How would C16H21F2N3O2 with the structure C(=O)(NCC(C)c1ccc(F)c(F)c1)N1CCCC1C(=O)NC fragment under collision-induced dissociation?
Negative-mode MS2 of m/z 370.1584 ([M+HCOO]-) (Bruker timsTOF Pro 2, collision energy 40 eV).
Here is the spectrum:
125.0701	5
127.0882	100
127.0936	14
